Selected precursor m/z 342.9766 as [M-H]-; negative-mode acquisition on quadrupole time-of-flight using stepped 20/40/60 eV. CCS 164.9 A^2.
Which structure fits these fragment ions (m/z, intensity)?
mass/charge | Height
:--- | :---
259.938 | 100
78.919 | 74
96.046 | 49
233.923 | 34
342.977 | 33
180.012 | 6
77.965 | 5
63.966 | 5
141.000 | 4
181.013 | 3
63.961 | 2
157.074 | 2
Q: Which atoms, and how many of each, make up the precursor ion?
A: C12H12BrN2O3S-
Q: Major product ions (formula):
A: 259.938 C8H7BrNO2S-; 233.923 C6H5BrNO2S-; 180.012 C8H6NO2S-; 96.046 C5H6NO-; 78.919 Br-
Q: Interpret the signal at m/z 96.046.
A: C5H6NO-
Q: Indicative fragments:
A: 78.919 = bromide
Q: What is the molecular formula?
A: C12H13BrN2O3S
Q: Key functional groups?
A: amide, sulfonamide, benzene ring, aryl bromide, alkyne
Q: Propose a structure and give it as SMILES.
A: C#CCNC(=O)CCNS(=O)(=O)c1ccccc1Br
Q: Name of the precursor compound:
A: 3-(2-bromobenzenesulfonamido)-N-(prop-2-yn-1-yl)propanamide
